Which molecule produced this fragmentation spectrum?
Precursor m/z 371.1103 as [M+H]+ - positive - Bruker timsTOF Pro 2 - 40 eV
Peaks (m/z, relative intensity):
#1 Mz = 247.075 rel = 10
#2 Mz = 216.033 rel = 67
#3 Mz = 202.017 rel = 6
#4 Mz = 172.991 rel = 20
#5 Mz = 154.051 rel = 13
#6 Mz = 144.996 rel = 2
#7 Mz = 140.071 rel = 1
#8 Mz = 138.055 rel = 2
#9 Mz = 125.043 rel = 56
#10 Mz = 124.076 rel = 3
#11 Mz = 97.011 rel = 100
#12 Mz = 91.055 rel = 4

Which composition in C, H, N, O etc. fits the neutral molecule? C16H22N2O4S2
Structure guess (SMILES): O=C(c1cc(S(=O)(=O)N(C)C)c(C)o1)N(C)C(C)Cc1ccsc1
